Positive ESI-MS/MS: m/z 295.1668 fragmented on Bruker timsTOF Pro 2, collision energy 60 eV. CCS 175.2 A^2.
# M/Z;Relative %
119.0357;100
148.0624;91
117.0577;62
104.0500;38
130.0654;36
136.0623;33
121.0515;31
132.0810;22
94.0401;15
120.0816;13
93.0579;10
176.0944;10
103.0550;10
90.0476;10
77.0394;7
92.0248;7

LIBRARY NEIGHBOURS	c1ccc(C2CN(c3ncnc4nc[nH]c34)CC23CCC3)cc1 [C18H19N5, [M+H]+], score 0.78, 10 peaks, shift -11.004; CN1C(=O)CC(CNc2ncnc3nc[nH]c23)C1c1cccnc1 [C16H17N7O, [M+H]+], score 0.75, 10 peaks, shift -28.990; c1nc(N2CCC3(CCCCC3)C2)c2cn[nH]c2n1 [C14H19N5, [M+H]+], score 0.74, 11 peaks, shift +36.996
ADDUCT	[M+H]+
FORMULA	C16H18N6
FRAGMENTS	148.0624 C6H6N5+; 136.0623 C5H6N5+; 132.0810 C9H10N+; 130.0654 C9H8N+; 121.0515 C5H5N4+; 119.0357 C5H3N4+; 117.0577 C8H7N+; 104.0500 C7H6N+
RDBE	11
SMILES	CCn1cnc2c(NCC3(c4ccncc4)CC3)ncnc21
